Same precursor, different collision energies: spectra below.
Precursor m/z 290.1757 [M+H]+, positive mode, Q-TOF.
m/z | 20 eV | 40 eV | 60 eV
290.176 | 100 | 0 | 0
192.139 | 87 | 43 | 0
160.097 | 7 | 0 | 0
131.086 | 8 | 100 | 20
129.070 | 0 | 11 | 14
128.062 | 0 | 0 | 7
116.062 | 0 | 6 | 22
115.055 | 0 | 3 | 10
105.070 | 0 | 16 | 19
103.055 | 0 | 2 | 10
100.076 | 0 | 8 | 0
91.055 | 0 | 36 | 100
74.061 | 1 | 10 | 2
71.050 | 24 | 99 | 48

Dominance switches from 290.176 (C17H24NO3+) to 91.055 (C7H7+) across the collision energy range.
{"fragments": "192.139 C12H18NO+; 131.086 C10H11+; 129.070 C10H9+; 116.062 C9H8+; 115.055 C9H7+; 105.070 C8H9+; 91.055 C7H7+; 71.050 C4H7O+", "formula": "C17H23NO3", "smiles": "O=C(C1CCCO1)N1CCOC(CCc2ccccc2)C1"}
